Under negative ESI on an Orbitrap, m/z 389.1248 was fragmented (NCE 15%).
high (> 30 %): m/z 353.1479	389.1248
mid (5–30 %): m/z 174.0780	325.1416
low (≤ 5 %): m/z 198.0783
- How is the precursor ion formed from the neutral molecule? [M+Cl]-
- Candidate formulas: C16H18N8O2 (+0.4 ppm), C15H25ClF6 (+1.4 ppm), C10H24Cl2N10 (-2.4 ppm); 34 CHNOPSFCl formulas within 5 ppm
- State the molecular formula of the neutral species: C16H18N8O2
- Any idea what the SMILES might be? Cn1nnnc1-c1cccc(NC(=O)c2cn(CC3(C)COC3)nn2)c1
